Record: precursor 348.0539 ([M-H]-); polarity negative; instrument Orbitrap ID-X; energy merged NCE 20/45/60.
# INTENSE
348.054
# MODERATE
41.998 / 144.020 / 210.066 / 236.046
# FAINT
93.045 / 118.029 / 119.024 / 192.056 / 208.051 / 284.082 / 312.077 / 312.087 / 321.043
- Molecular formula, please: C19H12ClN3O2
- Assign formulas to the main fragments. 236.046 C13H6N3O2-; 210.066 C12H8N3O-; 118.029 C7H4NO-; 41.998 CNO-
- What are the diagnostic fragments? 41.998 = cyanate
- Can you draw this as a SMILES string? O=C(Nc1cncc(-c2nc3ccccc3o2)c1)c1cccc(Cl)c1
